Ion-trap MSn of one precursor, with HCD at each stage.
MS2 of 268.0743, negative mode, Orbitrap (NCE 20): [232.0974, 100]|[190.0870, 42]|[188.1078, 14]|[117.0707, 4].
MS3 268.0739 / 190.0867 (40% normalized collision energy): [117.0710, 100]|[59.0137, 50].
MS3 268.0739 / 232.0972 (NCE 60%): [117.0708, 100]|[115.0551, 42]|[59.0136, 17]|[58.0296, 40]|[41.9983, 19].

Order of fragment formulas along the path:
C13H15ClNO3-, minus C2H3ClO gives C11H12NO2-
C13H15ClNO3-, minus ClH gives C13H14NO3-
Question: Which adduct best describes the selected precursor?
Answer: [M+Cl]-
Question: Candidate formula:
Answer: C13H15NO3
Question: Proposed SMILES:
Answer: CC(=O)N1CCc2ccccc2C1CC(=O)O
